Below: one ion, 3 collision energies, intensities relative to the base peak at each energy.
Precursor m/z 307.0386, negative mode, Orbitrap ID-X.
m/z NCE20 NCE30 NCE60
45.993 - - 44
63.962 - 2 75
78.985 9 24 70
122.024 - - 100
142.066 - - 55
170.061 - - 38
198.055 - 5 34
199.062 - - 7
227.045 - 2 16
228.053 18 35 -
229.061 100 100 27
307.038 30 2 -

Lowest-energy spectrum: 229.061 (C12H9N2O3-) on top. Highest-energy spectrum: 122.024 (C6H4NO2-) on top.
{"adduct": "[M-H]-", "fragments": "229.061 C12H9N2O3-; 228.053 C12H8N2O3-; 227.045 C12H7N2O3-; 198.055 C12H8NO2-; 170.061 C11H8NO-; 122.024 C6H4NO2-; 78.985 CH3O2S-; 63.962 O2S-", "formula": "C13H12N2O5S", "smiles": "CS(=O)(=O)Nc1ccc([N+](=O)[O-])cc1Oc1ccccc1", "name": "nimesulide"}
